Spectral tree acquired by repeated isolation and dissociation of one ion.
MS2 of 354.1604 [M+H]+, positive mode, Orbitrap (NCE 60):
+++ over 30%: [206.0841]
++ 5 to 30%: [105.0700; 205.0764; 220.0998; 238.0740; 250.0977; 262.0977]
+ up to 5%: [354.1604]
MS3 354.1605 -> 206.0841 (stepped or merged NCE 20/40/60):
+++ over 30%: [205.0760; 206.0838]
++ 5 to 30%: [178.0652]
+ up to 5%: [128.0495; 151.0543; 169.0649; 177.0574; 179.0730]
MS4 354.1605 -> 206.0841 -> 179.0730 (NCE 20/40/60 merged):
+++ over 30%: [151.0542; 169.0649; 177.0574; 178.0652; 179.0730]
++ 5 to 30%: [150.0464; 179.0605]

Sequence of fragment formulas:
C23H20N3O+ -(C9H10NO)-> C14H10N2+ -(CHN)-> C13H9N+
{"formula": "C23H19N3O", "smiles": "O=C(NCCc1ccccc1)c1cc(-c2cccnc2)nc2ccccc12"}
